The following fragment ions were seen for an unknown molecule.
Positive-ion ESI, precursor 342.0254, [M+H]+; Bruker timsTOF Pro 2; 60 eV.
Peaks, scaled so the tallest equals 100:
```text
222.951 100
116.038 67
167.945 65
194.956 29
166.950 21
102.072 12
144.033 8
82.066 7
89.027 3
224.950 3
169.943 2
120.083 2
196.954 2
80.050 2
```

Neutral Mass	341.0175
Formula	C13H13BrFN3O2
Rdbe	8
Smiles	O=C(c1n[nH]c2ccc(Br)cc12)N1CC(F)CC1CO
